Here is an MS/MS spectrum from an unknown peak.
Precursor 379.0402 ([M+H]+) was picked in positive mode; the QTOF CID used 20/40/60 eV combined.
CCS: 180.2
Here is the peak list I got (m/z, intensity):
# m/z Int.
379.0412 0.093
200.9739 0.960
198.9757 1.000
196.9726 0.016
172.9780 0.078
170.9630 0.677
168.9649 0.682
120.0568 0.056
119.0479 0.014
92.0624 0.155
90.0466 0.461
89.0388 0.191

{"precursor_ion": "C15H16BrN4O3+", "formula": "C15H15BrN4O3", "smiles": "COc1ccc(Br)cc1Cn1cnc2c1c(=O)n(C)c(=O)n2C", "name": "7-[(5-bromo-2-methoxyphenyl)methyl]-1,3-dimethyl-2,3,6,7-tetrahydro-1H-purine-2,6-dione"}
